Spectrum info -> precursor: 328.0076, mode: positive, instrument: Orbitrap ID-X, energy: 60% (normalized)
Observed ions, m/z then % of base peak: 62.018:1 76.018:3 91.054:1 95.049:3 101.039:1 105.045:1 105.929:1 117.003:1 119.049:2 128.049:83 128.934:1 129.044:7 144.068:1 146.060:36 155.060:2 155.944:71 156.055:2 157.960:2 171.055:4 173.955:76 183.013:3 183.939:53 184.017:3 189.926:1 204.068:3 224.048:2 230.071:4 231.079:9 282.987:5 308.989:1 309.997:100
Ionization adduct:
[M+H]+
Neutral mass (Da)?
327.0007
Which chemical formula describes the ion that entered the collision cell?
C15H11BrN3O+
What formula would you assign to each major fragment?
309.997 C15H9BrN3+; 231.079 C15H9N3+; 230.071 C15H8N3+; 183.939 C6H3BrNO+; 171.055 C10H7N2O+; 155.944 C5H3BrN+; 128.049 C9H6N+
Which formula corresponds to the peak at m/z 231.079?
C15H9N3+
Losses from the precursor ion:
H2O (water) to 309.997
Best-fit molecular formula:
C15H10BrN3O
Unsaturation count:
12
Functional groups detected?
amide, benzene ring, pyridine, aryl bromide
Which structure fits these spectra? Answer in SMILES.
O=C(Nc1cccc2cccnc12)c1cncc(Br)c1
